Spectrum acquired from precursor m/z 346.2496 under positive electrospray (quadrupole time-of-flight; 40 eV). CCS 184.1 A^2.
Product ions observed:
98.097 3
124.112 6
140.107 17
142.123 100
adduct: [M+H]+
formula: C20H31N3O2
smiles: CC(NCC1CCN(CCO)CC1)C(=O)N1CCc2ccccc2C1
